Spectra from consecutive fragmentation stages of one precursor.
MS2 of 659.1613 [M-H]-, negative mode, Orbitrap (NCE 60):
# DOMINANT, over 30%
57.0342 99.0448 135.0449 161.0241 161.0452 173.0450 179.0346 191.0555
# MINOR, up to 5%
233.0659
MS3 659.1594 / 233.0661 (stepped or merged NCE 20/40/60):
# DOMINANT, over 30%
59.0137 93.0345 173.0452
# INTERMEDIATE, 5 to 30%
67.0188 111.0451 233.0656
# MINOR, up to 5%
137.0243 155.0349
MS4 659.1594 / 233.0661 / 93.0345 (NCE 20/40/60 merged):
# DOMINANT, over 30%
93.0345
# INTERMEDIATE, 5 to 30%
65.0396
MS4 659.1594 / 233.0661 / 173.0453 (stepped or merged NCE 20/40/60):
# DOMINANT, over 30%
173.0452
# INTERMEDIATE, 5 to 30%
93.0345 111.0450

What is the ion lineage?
C31H31O16-, minus C22H18O9 gives C9H13O7-, minus C3H8O6 gives C6H5O-
C31H31O16-, minus C22H18O9 gives C9H13O7-, minus C2H4O2 gives C7H9O5-
Candidate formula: C31H32O16. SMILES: CC(O)(CC(=O)O)CC(=O)OC1C(OC(=O)C=Cc2ccc(O)c(O)c2)CC(O)(C(=O)O)CC1OC(=O)C=Cc1ccc(O)c(O)c1.
